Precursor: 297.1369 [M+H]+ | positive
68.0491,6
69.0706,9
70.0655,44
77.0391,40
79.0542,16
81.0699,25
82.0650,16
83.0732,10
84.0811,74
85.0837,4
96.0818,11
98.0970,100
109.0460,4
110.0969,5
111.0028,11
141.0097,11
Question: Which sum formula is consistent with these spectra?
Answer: C15H21ClN2O2
Question: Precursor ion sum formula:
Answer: C15H22ClN2O2+
Question: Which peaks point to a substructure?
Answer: 84.0811 = tetrahydropyridinium (piperidine type), 77.0391 = phenyl
Question: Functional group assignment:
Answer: amide; primary amine; benzene ring; piperidine; aryl chloride
Question: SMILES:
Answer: CC(N)C(=O)N1CCCC(COc2ccccc2Cl)C1
Question: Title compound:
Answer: 2-amino-1-{3-[(2-chlorophenoxy)methyl]piperidin-1-yl}propan-1-one
Question: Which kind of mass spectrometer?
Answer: Bruker timsTOF Pro 2
Question: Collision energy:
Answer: 60 eV
Question: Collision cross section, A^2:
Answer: 164.6
